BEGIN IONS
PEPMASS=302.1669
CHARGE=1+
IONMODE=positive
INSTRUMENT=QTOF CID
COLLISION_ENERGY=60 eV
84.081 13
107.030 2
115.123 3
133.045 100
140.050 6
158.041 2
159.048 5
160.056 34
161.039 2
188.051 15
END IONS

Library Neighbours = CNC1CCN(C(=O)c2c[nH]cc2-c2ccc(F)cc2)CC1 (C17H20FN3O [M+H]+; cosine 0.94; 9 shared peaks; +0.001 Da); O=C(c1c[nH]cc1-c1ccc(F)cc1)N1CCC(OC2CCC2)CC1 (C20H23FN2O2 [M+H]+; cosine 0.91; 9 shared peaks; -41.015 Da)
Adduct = [M+H]+
Candidate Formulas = C17H20FN3O (+1.9 ppm), C7H21F2N9S (-4.1 ppm), C16H25ClFNO (-4.1 ppm), C9H19N9O3 (-4.9 ppm), C20H19N3 (+5.7 ppm); 21 CHNOPSFCl formulas within 10 ppm
Formula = C17H20FN3O
Fragments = 188.051 C11H7FNO+, 160.056 C10H7FN+, 84.081 C5H10N+
Smiles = CNCC1CCN(C(=O)c2c[nH]cc2-c2ccc(F)cc2)C1
